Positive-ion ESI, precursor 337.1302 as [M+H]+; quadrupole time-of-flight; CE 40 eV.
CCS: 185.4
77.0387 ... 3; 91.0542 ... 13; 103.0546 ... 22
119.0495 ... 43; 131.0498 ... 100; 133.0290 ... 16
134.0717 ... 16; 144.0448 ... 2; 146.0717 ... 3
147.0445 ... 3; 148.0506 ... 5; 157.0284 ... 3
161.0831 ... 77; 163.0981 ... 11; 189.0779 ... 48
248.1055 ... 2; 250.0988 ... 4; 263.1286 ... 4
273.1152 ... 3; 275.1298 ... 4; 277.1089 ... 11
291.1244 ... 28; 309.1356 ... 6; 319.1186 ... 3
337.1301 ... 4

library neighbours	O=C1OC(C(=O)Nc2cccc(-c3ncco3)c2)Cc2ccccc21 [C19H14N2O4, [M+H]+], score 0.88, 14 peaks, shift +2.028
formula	C18H16N4O3
fragments	291.1244 C17H15N4O+; 189.0779 C9H9N4O+; 161.0831 C8H9N4+; 134.0717 C7H8N3+; 133.0290 C8H5O2+; 131.0498 C9H7O+; 119.0495 C8H7O+; 103.0546 C8H7+
smiles	Cc1nn(C)c2ncc(NC(=O)C3Cc4ccccc4C(=O)O3)cc12
